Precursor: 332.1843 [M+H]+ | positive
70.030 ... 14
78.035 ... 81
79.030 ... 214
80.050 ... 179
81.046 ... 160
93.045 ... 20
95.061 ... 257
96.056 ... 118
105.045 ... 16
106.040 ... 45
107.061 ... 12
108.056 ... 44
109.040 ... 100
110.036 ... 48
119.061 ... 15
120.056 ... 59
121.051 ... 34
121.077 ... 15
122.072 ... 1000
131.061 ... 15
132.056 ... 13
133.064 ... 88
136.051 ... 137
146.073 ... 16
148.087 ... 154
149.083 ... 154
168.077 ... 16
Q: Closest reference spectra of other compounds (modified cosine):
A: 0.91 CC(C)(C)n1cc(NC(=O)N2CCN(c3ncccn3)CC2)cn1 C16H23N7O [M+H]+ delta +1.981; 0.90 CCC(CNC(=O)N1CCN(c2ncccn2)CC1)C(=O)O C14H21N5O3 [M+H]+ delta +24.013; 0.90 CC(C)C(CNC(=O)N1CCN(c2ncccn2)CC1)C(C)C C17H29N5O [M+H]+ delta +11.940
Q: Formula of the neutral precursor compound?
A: C15H21N7O2
Q: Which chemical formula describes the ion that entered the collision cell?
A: C15H22N7O2+
Q: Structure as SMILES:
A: COCCn1cc(NC(=O)N2CCN(c3ncccn3)CC2)cn1
Q: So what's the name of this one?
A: N-[1-(2-methoxyethyl)-1H-pyrazol-4-yl]-4-(pyrimidin-2-yl)piperazine-1-carboxamide
Q: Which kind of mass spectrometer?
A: Bruker timsTOF Pro 2
Q: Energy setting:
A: 60 eV
Q: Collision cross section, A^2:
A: 187.6
